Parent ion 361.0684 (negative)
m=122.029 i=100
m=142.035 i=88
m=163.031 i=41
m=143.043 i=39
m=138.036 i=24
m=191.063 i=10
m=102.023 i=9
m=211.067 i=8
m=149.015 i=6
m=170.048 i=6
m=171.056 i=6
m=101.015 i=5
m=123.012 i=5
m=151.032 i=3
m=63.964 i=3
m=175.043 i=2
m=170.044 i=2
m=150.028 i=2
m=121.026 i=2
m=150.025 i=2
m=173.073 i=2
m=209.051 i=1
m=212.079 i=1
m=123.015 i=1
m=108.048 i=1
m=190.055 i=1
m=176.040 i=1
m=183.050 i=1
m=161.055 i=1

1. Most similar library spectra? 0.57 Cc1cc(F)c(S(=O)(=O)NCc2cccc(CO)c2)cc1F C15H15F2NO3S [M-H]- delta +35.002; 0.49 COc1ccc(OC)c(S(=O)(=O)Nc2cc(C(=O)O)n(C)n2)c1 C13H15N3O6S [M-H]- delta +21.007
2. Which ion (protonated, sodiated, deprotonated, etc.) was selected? [M-H]-
3. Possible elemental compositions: C25H14OS (-2.4 ppm), C14H16F2N2O5S (+2.4 ppm), C19H19ClO3S (+3.7 ppm), C16H17ClF2O5 (+6.7 ppm); 138 CHNOPSFCl formulas within 10 ppm
4. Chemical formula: C14H16F2N2O5S
5. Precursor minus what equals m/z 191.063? C4H7FO4S
6. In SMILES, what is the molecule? CCCS(=O)(=O)Nc1cc(NC(=O)C2(C(=O)O)CC2)c(F)cc1F
7. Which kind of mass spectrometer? Bruker timsTOF Pro 2
8. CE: 60 eV
9. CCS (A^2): 178.6
